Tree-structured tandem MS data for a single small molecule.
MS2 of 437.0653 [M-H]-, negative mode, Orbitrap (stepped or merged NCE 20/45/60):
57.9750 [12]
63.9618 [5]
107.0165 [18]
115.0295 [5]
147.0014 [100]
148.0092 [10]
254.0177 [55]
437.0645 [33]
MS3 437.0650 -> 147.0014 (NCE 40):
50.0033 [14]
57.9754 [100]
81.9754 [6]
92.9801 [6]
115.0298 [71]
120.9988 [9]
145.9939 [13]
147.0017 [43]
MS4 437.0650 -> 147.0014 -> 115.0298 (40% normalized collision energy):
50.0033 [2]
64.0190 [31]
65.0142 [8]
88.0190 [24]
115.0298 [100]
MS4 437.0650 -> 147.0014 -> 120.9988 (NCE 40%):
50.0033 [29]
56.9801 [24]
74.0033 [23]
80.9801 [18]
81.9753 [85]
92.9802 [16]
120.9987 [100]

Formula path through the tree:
C19H21N2O4S3- -(C12H18O4S2)-> C7H3N2S- -(S)-> C7H3N2-
C19H21N2O4S3- -(C12H18O4S2)-> C7H3N2S- -(CN)-> C6H3NS-
FORMULA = C19H22N2O4S3
SMILES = CCCS(=O)(=O)c1nc2ccc(NS(=O)(=O)Cc3cc(C)ccc3C)cc2s1
NAME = 1-(2,5-DIMETHYLPHENYL)-N-[2-(PROPANE-1-SULFONYL)-1,3-BENZOTHIAZOL-6-YL]METHANESULFONAMIDE
